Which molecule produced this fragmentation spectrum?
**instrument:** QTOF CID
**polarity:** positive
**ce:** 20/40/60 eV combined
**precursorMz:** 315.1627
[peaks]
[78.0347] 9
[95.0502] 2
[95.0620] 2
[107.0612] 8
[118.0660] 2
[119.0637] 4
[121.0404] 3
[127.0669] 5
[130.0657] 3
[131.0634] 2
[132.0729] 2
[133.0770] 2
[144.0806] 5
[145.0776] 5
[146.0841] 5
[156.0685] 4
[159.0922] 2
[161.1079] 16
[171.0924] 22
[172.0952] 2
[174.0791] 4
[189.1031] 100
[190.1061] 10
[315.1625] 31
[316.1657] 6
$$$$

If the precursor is [M+H]+, then M = 315.1627 - 1.0073 = 314.1554 Da.
Accurate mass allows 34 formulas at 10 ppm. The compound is C17H19FN4O (+3.6 ppm, 10 rings plus double bonds).
My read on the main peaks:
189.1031 C11H13N2O+, loss of C6H7FN2
174.0791 C10H10N2O+, loss of C7H10FN2
161.1079 C10H13N2+, loss of C7H7FN2O
156.0685 C10H8N2+, loss of C7H12FN2O
146.0841 C9H10N2+, loss of C8H10FN2O
144.0806 C10H10N+, loss of C7H10FN3O
127.0669 C6H8FN2+, loss of C11H12N2O
Explained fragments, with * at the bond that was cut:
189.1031 *C(=O)C1CN(c2ccccn2)CC1C
174.0791 *C(=O)C1CN(c2ccccn2)CC1*
161.1079 *C1CN(c2ccccn2)CC1C
146.0841 *C1CN(c2ccccn2)CC1*
Final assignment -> (3S,4S)-N-(3-fluoropyridin-2-yl)-N,4-dimethyl-1-(pyridin-2-yl)pyrrolidine-3-carboxamide, C17H19FN4O, CC1CN(c2ccccn2)CC1C(=O)N(C)c1ncccc1F
